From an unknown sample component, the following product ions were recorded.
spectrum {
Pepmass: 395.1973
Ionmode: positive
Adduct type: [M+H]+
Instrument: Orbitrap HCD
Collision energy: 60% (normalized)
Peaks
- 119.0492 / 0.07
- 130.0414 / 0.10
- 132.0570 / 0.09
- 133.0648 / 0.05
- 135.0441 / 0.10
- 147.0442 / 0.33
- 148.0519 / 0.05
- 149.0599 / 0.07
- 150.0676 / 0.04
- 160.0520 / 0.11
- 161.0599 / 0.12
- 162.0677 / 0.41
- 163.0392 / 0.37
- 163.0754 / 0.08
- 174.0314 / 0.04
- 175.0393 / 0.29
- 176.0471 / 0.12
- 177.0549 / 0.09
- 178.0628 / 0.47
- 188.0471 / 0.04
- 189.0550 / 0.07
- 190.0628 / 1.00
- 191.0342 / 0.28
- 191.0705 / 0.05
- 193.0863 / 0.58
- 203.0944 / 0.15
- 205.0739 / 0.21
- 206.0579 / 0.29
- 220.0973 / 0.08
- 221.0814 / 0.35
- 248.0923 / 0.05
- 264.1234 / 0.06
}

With [M+H]+ as the ion type, we get M = 395.1973 - 1.0073 = 394.1900.
Within 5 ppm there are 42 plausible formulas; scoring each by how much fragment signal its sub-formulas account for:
C20H27FN2O5 -1.0 ppm, 100%
C23H26N2O4 +1.9 ppm, 100%
C21H31O5P -2.3 ppm, 91%
Parsimony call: C23H26N2O4 (+1.9 ppm, RDBE 12) beats C20H27FN2O5, which covers the fragments equally but needs more heteroatom kinds.
Given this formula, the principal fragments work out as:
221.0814 C12H13O4+, loss of C11H14N2
193.0863 C11H13O3+, loss of C12H14N2O
190.0628 C11H10O3+, loss of C12H17N2O
178.0628 C10H10O3+, loss of C13H17N2O
163.0392 C9H7O3+, loss of C14H20N2O; caffeoyl acylium
162.0677 C10H10O2+, loss of C13H17N2O2
147.0442 C9H7O2+, loss of C14H20N2O2; coumaroyl acylium
Bond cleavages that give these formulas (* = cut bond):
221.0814 *C(=O)C=Cc1cc(OC)c(OC)c(OC)c1
193.0863 *C=Cc1cc(OC)c(OC)c(OC)c1
We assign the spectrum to TG4-155, formula C23H26N2O4, SMILES COc1cc(C=CC(=O)NCCn2c(C)cc3ccccc32)cc(OC)c1OC.
